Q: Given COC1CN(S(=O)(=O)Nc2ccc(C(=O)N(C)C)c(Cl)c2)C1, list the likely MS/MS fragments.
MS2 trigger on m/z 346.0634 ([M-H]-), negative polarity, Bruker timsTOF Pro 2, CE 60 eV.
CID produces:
<x>161.073 77.966 196.042 89.027 197.048 159.056 77.975 117.022 145.041 118.030 90.036 102.042 104.052 134.063 146.049 144.055 195.041 132.036 102.038 145.064</x>
<height>100 99 56 51 45 31 13 12 12 7 6 5 5 4 4 3 3 3 2 2</height>
CCS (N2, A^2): 181.6
